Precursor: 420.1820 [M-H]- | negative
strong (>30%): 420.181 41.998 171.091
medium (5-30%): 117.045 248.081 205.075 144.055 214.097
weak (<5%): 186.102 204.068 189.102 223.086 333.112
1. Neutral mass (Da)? 421.1903
2. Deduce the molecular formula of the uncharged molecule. C26H23N5O
3. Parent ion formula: C26H22N5O-
4. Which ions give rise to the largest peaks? 171.091 C11H11N2-; 117.045 C7H5N2-; 41.998 CNO-
5. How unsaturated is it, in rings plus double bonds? 18
6. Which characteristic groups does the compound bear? amide; benzene ring; pyridine; imidazole
7. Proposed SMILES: c1c(-c2cccnc2)nc2ccccc2c1C(=O)NC(c1nc2ccccc2[nH]1)C(C)C
8. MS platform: Orbitrap ID-X
9. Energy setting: NCE 20/45/60 merged
